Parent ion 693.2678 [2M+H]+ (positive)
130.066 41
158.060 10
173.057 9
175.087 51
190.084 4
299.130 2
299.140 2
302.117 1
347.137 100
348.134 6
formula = C19H17F3N2O
precursor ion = C38H35F6N4O2+
fragments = 347.137 C19H18F3N2O+; 175.087 C10H11N2O+; 130.066 C9H8N+
diagnostic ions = 130.066 = indolylmethyl (quinolinium)
smiles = CC(NC(=O)Cc1c[nH]c2ccccc12)c1ccc(C(F)(F)F)cc1
instrument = Bruker timsTOF Pro 2
collision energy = 40 eV
ccs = 247.1
